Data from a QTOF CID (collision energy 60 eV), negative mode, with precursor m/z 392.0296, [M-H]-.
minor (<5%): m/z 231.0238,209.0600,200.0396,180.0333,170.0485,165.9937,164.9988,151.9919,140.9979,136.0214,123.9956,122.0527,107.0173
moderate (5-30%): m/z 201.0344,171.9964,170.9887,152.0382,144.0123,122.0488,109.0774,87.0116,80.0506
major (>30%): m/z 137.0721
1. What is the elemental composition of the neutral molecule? C14H14ClF2N3O4S
2. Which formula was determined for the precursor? C14H13ClF2N3O4S-
3. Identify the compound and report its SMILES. Cn1cc(S(=O)(=O)Nc2ccc(OC(F)F)c(Cl)c2)cc1C(=O)NC
